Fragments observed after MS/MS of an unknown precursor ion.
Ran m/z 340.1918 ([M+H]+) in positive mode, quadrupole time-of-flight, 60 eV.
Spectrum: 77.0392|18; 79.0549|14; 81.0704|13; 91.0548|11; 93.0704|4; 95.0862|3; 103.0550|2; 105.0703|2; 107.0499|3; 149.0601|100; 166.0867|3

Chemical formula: C21H25NO3
Elucidated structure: O=C(NC1CCC(Oc2ccccc2)CC1)c1occ2c1CCCC2
